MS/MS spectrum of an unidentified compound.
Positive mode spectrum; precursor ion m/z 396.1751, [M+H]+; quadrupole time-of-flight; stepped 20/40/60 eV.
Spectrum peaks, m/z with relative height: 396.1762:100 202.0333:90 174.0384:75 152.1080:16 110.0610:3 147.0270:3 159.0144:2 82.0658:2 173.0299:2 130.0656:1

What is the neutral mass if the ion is [M+H]+? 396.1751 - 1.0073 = 395.1678 Da.
100 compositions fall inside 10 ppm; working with C22H25N3O2S (+2.7 ppm; RDBE 12).
Formulas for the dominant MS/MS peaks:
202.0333 C11H8NOS+, loss of C11H18N2O
174.0384 C10H8NS+, loss of C12H18N2O2
152.1080 C9H14NO+, loss of C13H12N2OS
110.0610 C6H8NO+, loss of C16H18N2OS
Fragmentation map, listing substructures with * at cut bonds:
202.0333 *C(=O)c1cccc(-c2nc(C)cs2)c1
174.0384 *c1cccc(-c2nc(C)cs2)c1
110.0610 *CCC(=O)N(*)C1CC1
Correct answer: Cc1csc(-c2cccc(C(=O)N3CCC4C(CCC(=O)N4C4CC4)C3)c2)n1 with formula C22H25N3O2S
